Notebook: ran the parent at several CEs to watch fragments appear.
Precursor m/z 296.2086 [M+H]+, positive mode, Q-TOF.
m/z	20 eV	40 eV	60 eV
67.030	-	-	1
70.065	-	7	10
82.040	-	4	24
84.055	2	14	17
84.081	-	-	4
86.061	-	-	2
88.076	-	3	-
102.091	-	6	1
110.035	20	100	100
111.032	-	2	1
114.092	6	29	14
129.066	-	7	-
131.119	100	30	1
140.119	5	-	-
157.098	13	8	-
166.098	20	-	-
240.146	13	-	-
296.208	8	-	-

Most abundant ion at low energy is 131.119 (C6H15N2O+); at high energy it is 110.035 (C4H4N3O+).
Fragments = 240.146 C10H18N5O2+; 166.098 C8H12N3O+; 157.098 C7H13N2O2+; 131.119 C6H15N2O+; 114.092 C6H12NO+; 110.035 C4H4N3O+; 84.055 C3H6N3+; 82.040 C3H4N3+
Formula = C14H25N5O2
Smiles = CC(C)(C)n1nccc1NC(=O)NCC1CNCCCO1
